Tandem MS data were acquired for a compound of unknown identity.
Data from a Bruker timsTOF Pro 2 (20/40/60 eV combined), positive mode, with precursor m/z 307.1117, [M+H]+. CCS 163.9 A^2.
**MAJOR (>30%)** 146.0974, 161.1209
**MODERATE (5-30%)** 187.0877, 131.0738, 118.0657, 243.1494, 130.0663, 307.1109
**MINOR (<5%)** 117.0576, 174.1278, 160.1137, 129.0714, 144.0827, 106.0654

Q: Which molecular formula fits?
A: C15H18N2O3S
Q: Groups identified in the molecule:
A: aniline nitrogen; sulfonamide; benzene ring
Q: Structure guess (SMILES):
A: CC1(C)CCN(S(=O)(=O)Cc2ccon2)c2ccccc21
